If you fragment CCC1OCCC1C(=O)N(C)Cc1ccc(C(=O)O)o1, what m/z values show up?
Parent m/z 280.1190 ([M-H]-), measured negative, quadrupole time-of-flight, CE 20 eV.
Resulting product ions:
110.0611   8 | 126.0926   4 | 138.0923   2 | 156.1030   100
196.0982   10 | 236.1295   43
